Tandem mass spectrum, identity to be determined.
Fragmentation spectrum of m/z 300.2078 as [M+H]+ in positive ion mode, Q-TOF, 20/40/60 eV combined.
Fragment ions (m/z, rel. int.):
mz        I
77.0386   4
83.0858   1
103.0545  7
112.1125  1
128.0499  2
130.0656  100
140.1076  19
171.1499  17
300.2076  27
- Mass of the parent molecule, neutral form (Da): 299.1998
- Proposed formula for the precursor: C18H26N3O+
- Annotation, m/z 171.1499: C9H19N2O+
- Proposed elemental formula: C18H25N3O
- Structure, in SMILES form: CC1CC(C(=O)N(C)Cc2cc3ccccc3[nH]2)CCN1C
